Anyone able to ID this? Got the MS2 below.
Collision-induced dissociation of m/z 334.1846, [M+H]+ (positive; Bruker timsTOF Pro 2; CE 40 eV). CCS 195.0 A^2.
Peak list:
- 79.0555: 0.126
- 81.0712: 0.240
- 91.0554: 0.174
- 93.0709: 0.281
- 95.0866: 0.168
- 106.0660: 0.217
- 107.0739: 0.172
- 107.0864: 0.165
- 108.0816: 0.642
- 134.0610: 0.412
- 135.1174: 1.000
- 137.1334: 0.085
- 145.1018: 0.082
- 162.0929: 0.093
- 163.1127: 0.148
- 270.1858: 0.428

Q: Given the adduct [M+H]+, what is the neutral mass? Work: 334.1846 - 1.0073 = 333.1773 Da.
Formula: C19H27NO2S, +3.2 ppm, RDBE 7 (one of 26 candidates at 10 ppm).
Working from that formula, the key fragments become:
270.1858 C18H24NO+, loss of CH4OS
135.1174 C10H15+, loss of C9H13NO2S
134.0610 C8H8NO+, loss of C11H20OS
108.0816 C7H10N+, loss of C12H18O2S
93.0709 C7H9+, loss of C12H19NO2S
With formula C19H27NO2S, the structure that explains the spectrum is C[S+]([O-])Cc1cccc(NC(=O)C2CCC3CCCCC3C2)c1.
